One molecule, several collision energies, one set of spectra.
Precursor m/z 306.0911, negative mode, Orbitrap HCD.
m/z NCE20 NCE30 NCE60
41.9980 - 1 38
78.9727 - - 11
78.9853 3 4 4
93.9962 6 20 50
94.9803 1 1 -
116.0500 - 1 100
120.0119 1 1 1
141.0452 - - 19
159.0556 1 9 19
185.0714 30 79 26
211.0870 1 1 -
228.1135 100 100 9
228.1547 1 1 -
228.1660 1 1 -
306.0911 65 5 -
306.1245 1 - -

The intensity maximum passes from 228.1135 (C13H14N3O-) at low energy to 116.0500 (C8H6N-) at high energy.
ADDUCT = [M-H]-
FRAGMENTS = 228.1135 C13H14N3O-; 185.0714 C11H9N2O-; 159.0556 C9H7N2O-; 141.0452 C9H5N2-; 116.0500 C8H6N-; 93.9962 CH4NO2S-; 78.9727 HNO2S-; 41.9980 CNO-
FORMULA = C14H17N3O3S
SMILES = CS(=O)(=O)N1CCN(C(=O)c2cccc3cc[nH]c23)CC1
